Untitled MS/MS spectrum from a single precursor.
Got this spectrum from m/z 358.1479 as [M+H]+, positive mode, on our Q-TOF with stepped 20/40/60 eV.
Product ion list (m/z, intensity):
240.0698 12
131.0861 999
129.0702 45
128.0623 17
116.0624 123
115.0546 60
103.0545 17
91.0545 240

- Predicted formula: C20H23NO3S
- Write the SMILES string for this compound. CCS(=O)(=O)c1cccc(CC(=O)NCc2ccc(C3CC3)cc2)c1
